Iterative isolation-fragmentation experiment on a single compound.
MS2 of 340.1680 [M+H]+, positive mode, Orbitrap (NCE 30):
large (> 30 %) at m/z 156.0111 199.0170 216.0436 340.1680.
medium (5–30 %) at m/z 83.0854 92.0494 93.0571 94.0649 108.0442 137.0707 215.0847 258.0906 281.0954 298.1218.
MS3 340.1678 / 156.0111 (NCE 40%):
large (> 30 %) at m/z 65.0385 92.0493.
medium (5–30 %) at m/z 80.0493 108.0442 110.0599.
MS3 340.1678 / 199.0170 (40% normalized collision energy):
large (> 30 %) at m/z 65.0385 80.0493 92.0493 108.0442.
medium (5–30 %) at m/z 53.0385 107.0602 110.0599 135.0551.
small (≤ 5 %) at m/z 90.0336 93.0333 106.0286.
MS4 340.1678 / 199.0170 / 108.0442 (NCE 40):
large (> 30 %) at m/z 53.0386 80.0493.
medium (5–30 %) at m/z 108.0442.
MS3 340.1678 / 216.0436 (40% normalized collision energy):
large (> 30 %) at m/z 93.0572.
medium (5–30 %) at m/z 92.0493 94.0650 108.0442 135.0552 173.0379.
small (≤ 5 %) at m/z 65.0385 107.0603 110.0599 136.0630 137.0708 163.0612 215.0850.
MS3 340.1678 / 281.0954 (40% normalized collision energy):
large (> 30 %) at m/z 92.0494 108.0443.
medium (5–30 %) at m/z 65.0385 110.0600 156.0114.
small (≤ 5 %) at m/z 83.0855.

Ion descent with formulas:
C16H26N3O3S+, minus C10H20N2O gives C6H6NO2S+
C16H26N3O3S+, minus C9H19N gives C7H7N2O3S+, minus CHNO2S gives C6H6NO+
C16H26N3O3S+, minus C9H16 gives C7H10N3O3S+
C16H26N3O3S+, minus C3H9N gives C13H17N2O3S+
1. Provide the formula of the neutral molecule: C16H25N3O3S
2. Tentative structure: CC(C)NS(=O)(=O)c1ccc(NC(=O)NC2CCCCC2)cc1
